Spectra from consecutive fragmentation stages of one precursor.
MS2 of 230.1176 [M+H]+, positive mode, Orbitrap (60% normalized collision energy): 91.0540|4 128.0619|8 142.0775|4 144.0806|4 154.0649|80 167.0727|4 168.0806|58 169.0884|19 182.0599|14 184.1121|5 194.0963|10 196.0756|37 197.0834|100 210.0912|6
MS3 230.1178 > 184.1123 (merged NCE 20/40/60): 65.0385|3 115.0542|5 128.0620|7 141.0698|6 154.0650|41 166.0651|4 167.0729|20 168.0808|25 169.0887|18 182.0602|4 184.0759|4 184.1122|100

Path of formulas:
C14H16NO2+ -(CH2O2)-> C13H14N+
{"formula": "C14H15NO2", "smiles": "Cc1ccc(-n2c(C)ccc2C)c(C(=O)O)c1"}
